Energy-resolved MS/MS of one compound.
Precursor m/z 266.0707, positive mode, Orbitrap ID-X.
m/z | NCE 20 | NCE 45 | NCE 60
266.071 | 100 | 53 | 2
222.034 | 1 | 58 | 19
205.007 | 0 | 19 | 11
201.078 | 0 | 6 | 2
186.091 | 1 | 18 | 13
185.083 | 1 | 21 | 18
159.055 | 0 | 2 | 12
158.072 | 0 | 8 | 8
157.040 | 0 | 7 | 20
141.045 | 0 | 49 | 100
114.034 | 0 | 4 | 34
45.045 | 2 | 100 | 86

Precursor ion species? [M+H]+. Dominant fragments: 186.091 C10H10N4+, 185.083 C10H9N4+. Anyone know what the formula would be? C10H11N5O2S. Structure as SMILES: Nc1cc(Nc2ccc(S(N)(=O)=O)cc2)ncn1. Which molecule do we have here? 4-[(6-AMINO-4-PYRIMIDINYL)AMINO]BENZENESULFONAMIDE.
